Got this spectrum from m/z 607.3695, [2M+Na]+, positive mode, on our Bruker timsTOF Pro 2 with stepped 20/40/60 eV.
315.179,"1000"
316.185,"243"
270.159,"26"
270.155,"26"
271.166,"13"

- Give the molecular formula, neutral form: C15H24N4O2
- Product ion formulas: 315.179 C15H24N4NaO2+
